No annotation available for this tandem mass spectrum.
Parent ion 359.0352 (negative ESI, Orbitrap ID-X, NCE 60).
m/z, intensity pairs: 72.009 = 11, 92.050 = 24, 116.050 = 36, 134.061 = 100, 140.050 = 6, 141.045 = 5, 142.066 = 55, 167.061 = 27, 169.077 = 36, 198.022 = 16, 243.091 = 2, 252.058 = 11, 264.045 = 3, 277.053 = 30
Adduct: [M-H]-
Neutral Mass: 360.0432
Precursor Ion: C18H13Cl2N2O2-
Fragments: 277.053 C17H10ClN2-; 169.077 C11H9N2-; 167.061 C11H7N2-; 142.066 C10H8N-; 116.050 C8H6N-
Formula: C18H14Cl2N2O2
Rdbe: 12
Class: Alkaloids and derivatives / Harmala alkaloids
Groups: carboxylic acid; secondary amine; benzene ring; indole; aryl chloride
Name: GNF-Pf-4188
Smiles: O=C(O)C1Cc2c([nH]c3ccccc23)C(c2ccc(Cl)cc2Cl)N1
